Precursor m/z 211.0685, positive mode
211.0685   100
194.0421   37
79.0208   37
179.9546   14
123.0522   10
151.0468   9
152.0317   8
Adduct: [M+Na]+
Neutral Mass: 188.0797
Formula: C7H12N2O4
Fragments: 194.0421 C7H9NNaO4+; 152.0317 C5H7NNaO3+; 123.0522 C4H8N2NaO+
Class: Organic acids and derivatives > Carboxylic acids and derivatives > Amino acids, peptides, and analogues
Name: N-Acetyl-L-glutamine
Smiles: CC(=O)NC(CCC(N)=O)C(=O)O
Reported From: Caenorhabditis elegans
Instrument: Orbitrap ID-X
Collision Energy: NCE 20
